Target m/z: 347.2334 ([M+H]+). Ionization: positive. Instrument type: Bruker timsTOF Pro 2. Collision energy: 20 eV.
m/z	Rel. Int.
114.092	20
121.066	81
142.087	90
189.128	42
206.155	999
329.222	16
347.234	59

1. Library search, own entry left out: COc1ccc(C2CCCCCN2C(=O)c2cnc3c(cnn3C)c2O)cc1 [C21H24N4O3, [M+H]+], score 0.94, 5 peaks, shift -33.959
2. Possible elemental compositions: C20H30N2O3 (+1.4 ppm), C10H28F2N8O3 (+2.5 ppm), C18H35O4P (-3.4 ppm), C18H29F3N2O (+8.4 ppm); 19 CHNOPSFCl formulas within 10 ppm
3. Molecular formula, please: C20H30N2O3
4. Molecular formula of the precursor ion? C20H31N2O3+
5. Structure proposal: COc1ccc(C2CCCCCN2C(=O)CNC(=O)C(C)(C)C)cc1
